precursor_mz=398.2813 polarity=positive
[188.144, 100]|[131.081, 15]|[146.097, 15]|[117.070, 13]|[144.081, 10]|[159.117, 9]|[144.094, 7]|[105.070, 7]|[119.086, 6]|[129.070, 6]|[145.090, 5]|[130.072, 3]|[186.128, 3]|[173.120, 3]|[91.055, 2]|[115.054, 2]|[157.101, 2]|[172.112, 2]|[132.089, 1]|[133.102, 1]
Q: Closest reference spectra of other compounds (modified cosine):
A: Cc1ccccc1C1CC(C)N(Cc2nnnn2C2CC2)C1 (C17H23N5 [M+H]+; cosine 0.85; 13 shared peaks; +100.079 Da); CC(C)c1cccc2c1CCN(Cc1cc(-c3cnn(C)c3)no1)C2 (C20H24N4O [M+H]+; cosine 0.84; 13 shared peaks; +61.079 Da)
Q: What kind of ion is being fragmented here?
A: [M+H]+
Q: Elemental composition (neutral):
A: C24H35N3O2
Q: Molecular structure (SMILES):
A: CC(C)c1cccc2c1CCN(CC(=O)N1CCC(C(=O)N3CCCC3)CC1)C2
Q: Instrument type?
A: Bruker timsTOF Pro 2
Q: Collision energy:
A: 60 eV
Q: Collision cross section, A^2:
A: 200.1
